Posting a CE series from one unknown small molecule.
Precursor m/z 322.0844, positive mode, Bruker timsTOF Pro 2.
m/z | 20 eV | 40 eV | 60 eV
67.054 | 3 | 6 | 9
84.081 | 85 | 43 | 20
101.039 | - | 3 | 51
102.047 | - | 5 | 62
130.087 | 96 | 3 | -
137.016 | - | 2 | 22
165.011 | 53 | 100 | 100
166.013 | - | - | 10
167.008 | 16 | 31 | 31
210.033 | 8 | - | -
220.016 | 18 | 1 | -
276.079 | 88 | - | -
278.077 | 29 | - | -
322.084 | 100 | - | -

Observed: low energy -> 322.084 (C16H17ClNO4+) base peak; high energy -> 165.011 (C9H6ClO+) base peak.
adduct: [M+H]+
formula: C16H16ClNO4
smiles: O=C(Cc1coc2cc(Cl)ccc12)NC(CC1CC1)C(=O)O
name: 2-[2-(6-chloro-1-benzofuran-3-yl)acetamido]-3-cyclopropylpropanoic acid
